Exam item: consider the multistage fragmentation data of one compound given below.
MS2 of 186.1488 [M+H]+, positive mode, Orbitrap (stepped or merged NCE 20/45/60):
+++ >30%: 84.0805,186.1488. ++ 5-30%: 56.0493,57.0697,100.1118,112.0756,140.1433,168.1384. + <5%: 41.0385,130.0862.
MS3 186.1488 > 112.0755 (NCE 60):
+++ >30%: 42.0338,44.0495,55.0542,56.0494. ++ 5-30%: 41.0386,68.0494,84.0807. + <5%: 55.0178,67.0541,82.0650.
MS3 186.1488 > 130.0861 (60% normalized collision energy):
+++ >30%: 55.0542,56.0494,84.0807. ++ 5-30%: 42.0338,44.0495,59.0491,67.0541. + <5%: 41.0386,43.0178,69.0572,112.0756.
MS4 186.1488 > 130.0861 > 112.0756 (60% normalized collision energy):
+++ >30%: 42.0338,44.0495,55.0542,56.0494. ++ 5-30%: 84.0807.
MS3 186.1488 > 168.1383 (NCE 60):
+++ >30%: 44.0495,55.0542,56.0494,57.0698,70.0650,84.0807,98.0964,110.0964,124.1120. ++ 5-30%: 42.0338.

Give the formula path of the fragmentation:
C10H20NO2+ -(C4H10O)-> C6H10NO+
C10H20NO2+ -(C4H8)-> C6H12NO2+ -(H2O)-> C6H10NO+
C10H20NO2+ -(H2O)-> C10H18NO+
Formula: C10H19NO2
Smiles: CC(C)CN1CCCC(C(=O)O)C1
